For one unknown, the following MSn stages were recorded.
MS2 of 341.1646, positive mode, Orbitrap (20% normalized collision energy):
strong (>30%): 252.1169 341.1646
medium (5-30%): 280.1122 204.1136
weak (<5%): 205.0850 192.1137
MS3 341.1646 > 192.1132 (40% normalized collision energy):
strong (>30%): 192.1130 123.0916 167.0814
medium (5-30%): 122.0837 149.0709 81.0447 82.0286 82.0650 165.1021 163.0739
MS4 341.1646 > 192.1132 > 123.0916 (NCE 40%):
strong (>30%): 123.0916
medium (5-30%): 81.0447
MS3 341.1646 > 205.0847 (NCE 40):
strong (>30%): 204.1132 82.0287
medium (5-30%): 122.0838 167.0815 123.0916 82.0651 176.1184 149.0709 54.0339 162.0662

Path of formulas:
C15H25N4O3S+ -(C5H11NO2S)-> C10H14N3O+ -(C3H3NO)-> C7H11N2+
C15H25N4O3S+ -(C5H14NOS)-> C10H11N3O2+
Q: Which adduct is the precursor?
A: [M+H]+
Q: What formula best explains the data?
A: C15H24N4O3S
Q: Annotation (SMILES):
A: CON(C)C(=O)C(CCSC)NC(=O)c1cnc2n1CCCC2
